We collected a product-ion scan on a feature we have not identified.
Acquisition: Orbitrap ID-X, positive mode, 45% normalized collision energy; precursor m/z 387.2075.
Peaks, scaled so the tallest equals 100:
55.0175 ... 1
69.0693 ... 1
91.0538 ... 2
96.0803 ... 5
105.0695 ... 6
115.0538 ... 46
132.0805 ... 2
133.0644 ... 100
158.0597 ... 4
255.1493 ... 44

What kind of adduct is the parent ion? [M+H]+
Q: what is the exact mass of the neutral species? 386.1994
Precursor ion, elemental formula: C25H27N2O2+
Determine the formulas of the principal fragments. 255.1493 C16H19N2O+; 133.0644 C9H9O+; 115.0538 C9H7+
What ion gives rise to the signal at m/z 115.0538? C9H7+
Which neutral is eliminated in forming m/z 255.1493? C9H8O
Are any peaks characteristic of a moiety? 91.0538 = benzyl/tropylium
Top-ranked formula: C25H26N2O2
double_bond_equivalents: 14
Groups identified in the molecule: benzene ring
Proposed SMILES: CCC(CC)(C1=NC2c3ccccc3CC2O1)C1=NC2c3ccccc3CC2O1
